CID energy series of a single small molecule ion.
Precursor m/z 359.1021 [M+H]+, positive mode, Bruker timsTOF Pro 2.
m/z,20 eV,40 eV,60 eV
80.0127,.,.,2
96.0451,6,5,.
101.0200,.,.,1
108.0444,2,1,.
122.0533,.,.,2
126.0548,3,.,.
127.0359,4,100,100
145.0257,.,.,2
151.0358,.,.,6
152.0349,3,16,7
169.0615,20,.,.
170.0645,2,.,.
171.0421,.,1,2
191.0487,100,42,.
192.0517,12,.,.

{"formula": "C16H14F4N2O3", "smiles": "O=C(NC(CC(F)(F)F)c1ccc(F)cc1)c1noc2c1COCC2"}
